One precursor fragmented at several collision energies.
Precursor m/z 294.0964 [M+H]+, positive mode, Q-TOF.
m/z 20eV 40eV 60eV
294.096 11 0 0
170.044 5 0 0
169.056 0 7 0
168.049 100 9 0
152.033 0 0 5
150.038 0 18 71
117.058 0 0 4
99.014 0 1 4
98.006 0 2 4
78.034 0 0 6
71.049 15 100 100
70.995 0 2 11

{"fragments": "71.049 C4H7O+", "formula": "C15H16FNO2S", "smiles": "Cc1ccc(OCc2csc(C3CCCO3)n2)cc1F"}
